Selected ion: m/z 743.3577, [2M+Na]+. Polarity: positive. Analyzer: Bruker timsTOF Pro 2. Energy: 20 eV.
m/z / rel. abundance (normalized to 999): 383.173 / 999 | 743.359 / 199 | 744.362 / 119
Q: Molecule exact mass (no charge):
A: 360.1838
Q: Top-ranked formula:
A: C23H24N2O2
